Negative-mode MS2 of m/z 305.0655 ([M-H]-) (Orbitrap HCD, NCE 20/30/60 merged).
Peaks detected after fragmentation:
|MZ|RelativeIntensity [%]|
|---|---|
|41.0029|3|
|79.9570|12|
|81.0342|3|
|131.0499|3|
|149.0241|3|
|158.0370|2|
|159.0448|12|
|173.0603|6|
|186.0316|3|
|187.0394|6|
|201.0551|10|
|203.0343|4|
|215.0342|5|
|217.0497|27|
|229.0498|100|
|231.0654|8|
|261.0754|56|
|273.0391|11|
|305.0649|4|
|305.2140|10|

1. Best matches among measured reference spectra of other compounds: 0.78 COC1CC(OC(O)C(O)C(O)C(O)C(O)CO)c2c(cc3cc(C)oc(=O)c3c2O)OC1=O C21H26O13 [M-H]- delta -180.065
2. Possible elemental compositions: C17H8F2N4 (+3.5 ppm), C15H14O7 (-3.8 ppm), C10H11N8O2P (-4.8 ppm); 36 CHNOPSFCl formulas within 5 ppm
3. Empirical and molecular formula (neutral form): C15H14O7
4. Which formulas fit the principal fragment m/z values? 273.0391 C14H9O6-; 261.0754 C14H13O5-; 231.0654 C13H11O4-; 229.0498 C13H9O4-; 217.0497 C12H9O4-; 201.0551 C12H9O3-; 187.0394 C11H7O3-; 159.0448 C10H7O2-
5. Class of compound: Isocoumarins and derivatives
6. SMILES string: COC(C=Cc1c(O)cc2cc(C)oc(=O)c2c1O)C(=O)O
